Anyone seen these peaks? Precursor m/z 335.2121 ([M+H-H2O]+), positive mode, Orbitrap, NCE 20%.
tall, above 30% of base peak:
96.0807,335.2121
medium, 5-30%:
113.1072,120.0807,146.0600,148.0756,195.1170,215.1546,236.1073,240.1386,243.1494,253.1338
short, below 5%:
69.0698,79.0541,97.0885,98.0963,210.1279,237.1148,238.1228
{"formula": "C22H28N2O2", "smiles": "Cc1ccc(C(O)(C(=O)NNC2CCCCC2)c2ccc(C)cc2)cc1"}
